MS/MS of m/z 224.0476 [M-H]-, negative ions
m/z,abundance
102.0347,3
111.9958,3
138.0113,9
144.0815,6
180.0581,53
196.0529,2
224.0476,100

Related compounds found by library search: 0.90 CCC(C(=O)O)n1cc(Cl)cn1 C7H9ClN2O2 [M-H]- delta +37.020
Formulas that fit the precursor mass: C9H8FN3O3 (-0.4 ppm), C7H10F3N3S (+0.5 ppm), C11H12ClNO2 (-3.5 ppm); 6 CHNOPSFCl formulas within 5 ppm
So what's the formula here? C11H12ClNO2
Calculated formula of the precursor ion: C11H11ClNO2-
What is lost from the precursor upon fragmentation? CO2 (carbon dioxide) to 180.0581
Structure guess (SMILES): O=C(O)C1C(c2ccncc2Cl)C1(C)C
Instrument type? Orbitrap ID-X, MSn scans merged into one pseudo-MS2
Energy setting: NCE 20/30/40/60 merged
